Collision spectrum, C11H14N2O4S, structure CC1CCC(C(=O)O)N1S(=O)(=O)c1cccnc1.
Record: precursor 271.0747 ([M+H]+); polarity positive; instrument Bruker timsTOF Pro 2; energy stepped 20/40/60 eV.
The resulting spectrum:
m/z	Int.	Ion
78.0346	41	C5H4N+
79.0424	212	C5H5N+
80.0499	108	C5H6N+
82.0658	232	C5H8N+
84.0813	22	C5H10N+
95.0371	33	C5H5NO+
96.0452	68	C5H6NO+
128.0715	820	C6H10NO2+
144.0124	127	C5H6NO2S+
225.0699	125	C10H13N2O2S+
271.0759	999	C11H15N2O4S+
